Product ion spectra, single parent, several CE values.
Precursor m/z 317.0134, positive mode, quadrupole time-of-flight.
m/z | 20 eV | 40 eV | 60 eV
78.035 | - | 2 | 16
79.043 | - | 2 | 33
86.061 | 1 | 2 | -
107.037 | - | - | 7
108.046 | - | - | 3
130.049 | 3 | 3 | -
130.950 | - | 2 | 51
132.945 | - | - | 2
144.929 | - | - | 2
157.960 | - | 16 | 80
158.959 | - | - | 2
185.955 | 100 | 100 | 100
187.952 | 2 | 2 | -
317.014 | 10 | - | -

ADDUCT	[M+H]+
FRAGMENTS	185.955 C6H5BrNO+; 157.960 C5H5BrN+; 79.043 C5H5N+; 78.035 C5H4N+
FORMULA	C11H13BrN2O4
SMILES	C1CN(C(=O)c2cc(Br)cn2C)CC(C(=O)O)O1
